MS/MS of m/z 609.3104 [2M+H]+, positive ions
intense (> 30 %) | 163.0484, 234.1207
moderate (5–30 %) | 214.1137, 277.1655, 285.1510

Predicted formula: C13H19F3N4O
In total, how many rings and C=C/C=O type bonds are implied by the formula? 5
Contained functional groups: lactam, tertiary amine, pyrazole, trifluoromethyl
Putative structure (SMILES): n1(C)nc(C(F)(F)F)cc1CN1CCCNC(=O)C1CC
Instrument: Bruker timsTOF Pro 2
Energy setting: 60 eV
Collision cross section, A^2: 221.0
